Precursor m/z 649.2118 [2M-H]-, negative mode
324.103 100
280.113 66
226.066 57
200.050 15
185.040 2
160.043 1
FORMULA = C14H19N3O4S
PRECURSOR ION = C28H37N6O8S2-
FRAGMENTS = 226.066 C9H12N3O2S-; 200.050 C7H10N3O2S-
GROUPS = carboxylic acid; sulfonamide; pyridine; pyrrolidine
SMILES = CN(C)c1ccc(S(=O)(=O)N2C3CCC2C(C(=O)O)C3)cn1
NAME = 7-{[6-(dimethylamino)pyridin-3-yl]sulfonyl}-7-azabicyclo[2.2.1]heptane-2-carboxylic acid
INSTRUMENT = Bruker timsTOF Pro 2
COLLISION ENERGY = 60 eV
CCS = 232.9
